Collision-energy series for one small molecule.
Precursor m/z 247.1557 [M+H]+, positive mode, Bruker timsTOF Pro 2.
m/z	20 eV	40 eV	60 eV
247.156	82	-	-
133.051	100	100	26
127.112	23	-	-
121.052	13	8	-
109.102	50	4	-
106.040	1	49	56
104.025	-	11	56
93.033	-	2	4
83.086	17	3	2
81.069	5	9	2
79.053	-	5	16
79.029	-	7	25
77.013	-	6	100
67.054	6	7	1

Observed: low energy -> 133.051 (C6H5N4+) base peak; high energy -> 77.013 (C4HN2+) base peak.
Formula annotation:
C13H18N4O
Known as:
5-({[(2R,3R)-2-(propan-2-yl)oxolan-3-yl]methyl}amino)pyrazine-2-carbonitrile
Top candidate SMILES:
c1(C#N)cnc(NCC2CCOC2C(C)C)cn1
